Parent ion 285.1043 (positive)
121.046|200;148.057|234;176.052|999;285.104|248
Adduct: [M+H]+
Formula: C16H13FN2O2
Precursor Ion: C16H14FN2O2+
Smiles: Cc1cccn(Cc2coc(-c3ccc(F)cc3)n2)c1=O
Name: 1-{[2-(4-fluorophenyl)-1,3-oxazol-4-yl]methyl}-3-methyl-1,2-dihydropyridin-2-one
Instrument: Bruker timsTOF Pro 2
Collision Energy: 20 eV
Ccs: 161.9
